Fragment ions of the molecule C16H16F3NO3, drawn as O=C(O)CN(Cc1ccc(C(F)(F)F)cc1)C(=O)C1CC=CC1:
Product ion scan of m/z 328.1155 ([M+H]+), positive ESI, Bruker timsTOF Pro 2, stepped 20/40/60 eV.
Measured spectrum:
{"mz": [328.116,234.075,188.069,159.042,109.045,95.050,67.055,65.040], "height": [8,99,12,100,19,12,25,3]}
